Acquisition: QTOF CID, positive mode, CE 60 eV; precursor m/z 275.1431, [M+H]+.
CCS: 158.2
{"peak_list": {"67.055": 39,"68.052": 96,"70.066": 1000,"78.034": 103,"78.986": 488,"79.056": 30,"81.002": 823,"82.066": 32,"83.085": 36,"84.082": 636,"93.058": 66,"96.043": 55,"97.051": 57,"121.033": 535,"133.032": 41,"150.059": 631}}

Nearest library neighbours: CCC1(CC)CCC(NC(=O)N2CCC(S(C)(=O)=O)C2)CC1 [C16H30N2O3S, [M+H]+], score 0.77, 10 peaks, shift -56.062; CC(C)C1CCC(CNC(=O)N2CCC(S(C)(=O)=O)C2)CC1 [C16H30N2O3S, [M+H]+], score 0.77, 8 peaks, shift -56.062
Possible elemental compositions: C20H18O (+0.2 ppm), C12H22N2O3S (+2.6 ppm), C13H15FN6 (+5.8 ppm); 17 CHNOPSFCl formulas within 10 ppm
Assigned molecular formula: C12H22N2O3S
Write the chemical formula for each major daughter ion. 150.059 C5H12NO2S+; 121.033 C4H9O2S+; 84.082 C5H10N+; 81.002 CH5O2S+; 78.986 CH3O2S+; 78.034 C5H4N+; 70.066 C4H8N+; 68.052 C4H6N+
Identify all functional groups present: sulfone; urea; pyrrolidine; prenyl
SMILES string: CC(C)=CCCNC(=O)N1CCC(S(C)(=O)=O)C1
